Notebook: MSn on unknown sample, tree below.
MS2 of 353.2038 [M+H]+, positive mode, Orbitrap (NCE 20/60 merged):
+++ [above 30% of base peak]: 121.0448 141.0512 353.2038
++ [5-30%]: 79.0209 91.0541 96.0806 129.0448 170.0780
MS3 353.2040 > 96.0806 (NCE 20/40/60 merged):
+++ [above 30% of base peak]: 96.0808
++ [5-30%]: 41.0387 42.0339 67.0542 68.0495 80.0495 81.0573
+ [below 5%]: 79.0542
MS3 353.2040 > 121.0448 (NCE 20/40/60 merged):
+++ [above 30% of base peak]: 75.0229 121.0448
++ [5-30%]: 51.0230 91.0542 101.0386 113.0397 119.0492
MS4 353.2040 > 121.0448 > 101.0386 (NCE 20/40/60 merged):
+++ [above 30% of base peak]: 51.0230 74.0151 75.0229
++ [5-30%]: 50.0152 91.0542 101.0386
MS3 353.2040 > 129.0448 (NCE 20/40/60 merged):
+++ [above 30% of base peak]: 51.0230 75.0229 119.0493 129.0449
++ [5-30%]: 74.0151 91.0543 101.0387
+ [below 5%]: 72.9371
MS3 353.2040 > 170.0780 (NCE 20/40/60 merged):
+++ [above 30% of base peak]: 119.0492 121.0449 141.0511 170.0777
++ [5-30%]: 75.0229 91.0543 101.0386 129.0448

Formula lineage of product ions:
C19H27F2N2O2+ -(C13H17F2NO2)-> C6H10N+
C19H27F2N2O2+ -(C11H21FN2O2)-> C8H6F+ -(FH)-> C8H5+
C19H27F2N2O2+ -(C10H17NO2)-> C9H10F2N+
{"formula": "C19H26F2N2O2", "smiles": "CCN1CC2(CCN(CCc3cc(F)ccc3F)CC2)OC(C)C1=O"}
